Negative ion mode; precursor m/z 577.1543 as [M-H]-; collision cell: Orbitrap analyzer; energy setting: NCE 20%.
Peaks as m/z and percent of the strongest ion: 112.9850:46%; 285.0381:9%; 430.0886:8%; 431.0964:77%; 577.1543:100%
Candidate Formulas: C27H30O14 (-3.4 ppm), C14H37ClFN8O7PS2 (-3.6 ppm), C21H35Cl2F3N6OS2 (-4.7 ppm); 395 CHNOPSFCl formulas within 5 ppm
Formula: C27H30O14
Neutral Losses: C6H10O4 (an anhydro-deoxyhexose) to 431.0964
Class: Flavonoids / Flavonoid glycosides
Np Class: Shikimates and Phenylpropanoids > Flavonoids > Flavonols
Smiles: c1cc(O)ccc1-c1oc2cc(OC3OC(C)C(O)C(O)C3O)cc(O)c2c(=O)c1OC1OC(C)C(O)C(O)C1O
Name: Kaempferitrin
Reported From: Arabidopsis thaliana, Chenopodiastrum murale, Justicia spicigera and others
